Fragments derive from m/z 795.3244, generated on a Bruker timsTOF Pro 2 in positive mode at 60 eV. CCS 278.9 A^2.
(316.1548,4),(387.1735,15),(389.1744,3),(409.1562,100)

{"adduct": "[2M+Na]+", "neutral_mass": "386.1664", "formula": "C21H26N2O3S"}
